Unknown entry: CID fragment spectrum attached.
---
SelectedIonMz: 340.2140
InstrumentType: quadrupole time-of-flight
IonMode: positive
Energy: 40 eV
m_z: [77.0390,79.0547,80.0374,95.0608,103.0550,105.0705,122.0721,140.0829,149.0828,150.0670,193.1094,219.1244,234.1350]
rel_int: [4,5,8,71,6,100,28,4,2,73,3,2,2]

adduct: [M+H]+
formula: C19H25N5O
smiles: Cc1ccccc1CN1CCN(C(=O)c2cnc(N(C)C)cn2)CC1
